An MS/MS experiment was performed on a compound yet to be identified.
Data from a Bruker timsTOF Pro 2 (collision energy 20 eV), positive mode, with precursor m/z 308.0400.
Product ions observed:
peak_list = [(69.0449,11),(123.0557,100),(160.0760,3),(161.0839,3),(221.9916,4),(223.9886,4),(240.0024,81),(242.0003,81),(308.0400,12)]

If [M+H]+ is correct, the neutral compound is 308.0400 - 1.0073 = 307.0327 Da.
Elemental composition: C13H14BrN3O, +2.3 ppm, RDBE 8.
Here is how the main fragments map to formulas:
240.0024 C10H11BrNO+, loss of C3H4N2
221.9916 C10H9BrN+, loss of C3H6N2O
161.0839 C10H11NO+, loss of C3H4BrN2
123.0557 C6H7N2O+, loss of C7H8BrN
69.0449 C3H5N2+, loss of C10H10BrNO
Interpreted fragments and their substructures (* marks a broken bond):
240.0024 *CCC(=O)Nc1cc(Br)ccc1C
161.0839 *CCC(=O)Nc1cc(*)ccc1C
123.0557 *C(=O)CCn1cccn1
69.0449 *n1cccn1
Assigned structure Cc1ccc(Br)cc1NC(=O)CCn1cccn1; molecular formula C13H14BrN3O.
